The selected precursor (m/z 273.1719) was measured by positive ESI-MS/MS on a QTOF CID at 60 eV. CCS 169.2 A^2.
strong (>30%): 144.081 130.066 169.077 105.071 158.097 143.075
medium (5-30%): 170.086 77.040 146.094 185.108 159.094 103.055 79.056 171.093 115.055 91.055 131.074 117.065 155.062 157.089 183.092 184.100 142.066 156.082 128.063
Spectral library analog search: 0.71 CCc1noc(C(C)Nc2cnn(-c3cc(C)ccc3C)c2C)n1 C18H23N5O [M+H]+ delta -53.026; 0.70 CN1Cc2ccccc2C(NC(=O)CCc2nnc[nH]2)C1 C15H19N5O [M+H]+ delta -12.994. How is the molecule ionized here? [M+H]+. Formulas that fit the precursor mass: C12H21FN4O2 (-0.8 ppm), C15H20N4O (+3.4 ppm), C14H25ClN2O (-3.4 ppm), C10H20F4N4 (+8.1 ppm); 11 CHNOPSFCl formulas within 10 ppm. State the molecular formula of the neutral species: C15H20N4O. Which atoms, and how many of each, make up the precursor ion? C15H21N4O+. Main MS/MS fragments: 185.108 C12H13N2+, 171.093 C11H11N2+, 170.086 C11H10N2+, 169.077 C11H9N2+, 105.071 C8H9+, 103.055 C8H7+, 91.055 C7H7+, 77.040 C6H5+. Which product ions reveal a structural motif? 77.040 = phenyl. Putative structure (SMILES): Cc1cc(C)cc(-n2nc(NC(C)C(N)=O)cc2C)c1. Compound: 2-{[1-(3,5-dimethylphenyl)-5-methyl-1H-pyrazol-3-yl]amino}propanamide.
